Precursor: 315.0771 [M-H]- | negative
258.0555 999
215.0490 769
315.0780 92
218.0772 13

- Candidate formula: C11H16N4O5S
- Resolved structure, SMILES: CNC(=O)N1CCN(S(=O)(=O)c2ccc(C(N)=O)o2)CC1
- Instrument: Bruker timsTOF Pro 2
- CE: 20 eV
- Collision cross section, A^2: 161.7
